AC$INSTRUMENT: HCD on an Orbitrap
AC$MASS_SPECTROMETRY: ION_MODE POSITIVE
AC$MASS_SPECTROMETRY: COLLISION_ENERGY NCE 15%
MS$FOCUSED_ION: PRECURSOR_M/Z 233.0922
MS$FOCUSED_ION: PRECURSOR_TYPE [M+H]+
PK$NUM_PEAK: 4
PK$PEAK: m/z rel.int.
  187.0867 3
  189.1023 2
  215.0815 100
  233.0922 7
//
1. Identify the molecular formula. C12H12N2O3
2. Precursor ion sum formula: C12H13N2O3+
3. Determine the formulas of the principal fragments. 215.0815 C12H11N2O2+, 187.0867 C11H11N2O+
4. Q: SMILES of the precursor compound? n1(C)cc(C(=O)O)c(-c2ccccc2OC)n1
